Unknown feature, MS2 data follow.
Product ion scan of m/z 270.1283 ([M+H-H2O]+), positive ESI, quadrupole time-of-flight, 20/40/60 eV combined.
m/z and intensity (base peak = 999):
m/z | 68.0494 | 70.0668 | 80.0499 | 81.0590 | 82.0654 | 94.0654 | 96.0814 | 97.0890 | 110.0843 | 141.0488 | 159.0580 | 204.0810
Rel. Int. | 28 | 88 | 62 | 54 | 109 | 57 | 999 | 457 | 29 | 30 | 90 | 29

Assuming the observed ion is [M+H-H2O]+, M is 270.1283 + 17.0033 = 287.1316 Da.
Of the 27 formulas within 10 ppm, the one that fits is C12H21N3O3S (+4.3 ppm, RDBE 4).
Explaining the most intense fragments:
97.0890 C6H11N+, loss of C6H9N2O2S
96.0814 C6H10N+, loss of C6H10N2O2S
82.0654 C5H8N+, loss of C7H12N2O2S
80.0499 C5H6N+, loss of C7H14N2O2S
70.0668 C4H8N+, loss of C8H12N2O2S
Fragment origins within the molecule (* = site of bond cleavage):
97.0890 *C(CN(*)C)C1CC1
96.0814 *C(CN(*)C)C1CC1
Answer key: N-(2-cyclopropyl-2-hydroxyethyl)-N-methyl-2-(propan-2-yl)-1H-imidazole-4-sulfonamide (C12H21N3O3S); SMILES CC(C)c1nc(S(=O)(=O)N(C)CC(O)C2CC2)c[nH]1
